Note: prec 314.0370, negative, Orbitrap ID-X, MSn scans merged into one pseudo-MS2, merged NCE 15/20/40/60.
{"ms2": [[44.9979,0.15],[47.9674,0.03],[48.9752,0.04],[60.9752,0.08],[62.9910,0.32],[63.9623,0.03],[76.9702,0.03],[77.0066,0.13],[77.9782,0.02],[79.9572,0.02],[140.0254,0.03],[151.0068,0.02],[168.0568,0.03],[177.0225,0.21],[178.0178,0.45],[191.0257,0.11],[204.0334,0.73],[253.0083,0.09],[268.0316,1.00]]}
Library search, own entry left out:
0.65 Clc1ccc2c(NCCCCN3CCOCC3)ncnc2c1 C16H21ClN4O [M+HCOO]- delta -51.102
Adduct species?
[M+HCOO]-
What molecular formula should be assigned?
C11H12ClN3OS
What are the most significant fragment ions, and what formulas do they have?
268.0316 C11H11ClN3OS-; 204.0334 C10H7ClN3-; 178.0178 C8H5ClN3-; 177.0225 C9H6ClN2-; 62.9910 CH3OS-
SMILES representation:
C[S+]([O-])CCNc1ccc2cc(Cl)cnc2n1
